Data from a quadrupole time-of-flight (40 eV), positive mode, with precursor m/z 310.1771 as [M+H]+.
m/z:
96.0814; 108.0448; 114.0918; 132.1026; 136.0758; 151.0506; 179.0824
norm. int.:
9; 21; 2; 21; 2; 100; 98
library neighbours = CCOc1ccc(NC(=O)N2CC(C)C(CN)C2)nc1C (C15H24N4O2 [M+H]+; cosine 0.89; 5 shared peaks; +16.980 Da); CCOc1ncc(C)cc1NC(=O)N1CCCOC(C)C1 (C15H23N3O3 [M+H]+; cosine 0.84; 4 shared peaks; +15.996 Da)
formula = C15H23N3O4
fragments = 179.0824 C9H11N2O2+, 151.0506 C7H7N2O2+, 132.1026 C6H14NO2+, 108.0448 C6H6NO+, 96.0814 C6H10N+
smiles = CCOc1ccc(NC(=O)N2CC(CO)C(CO)C2)nc1C
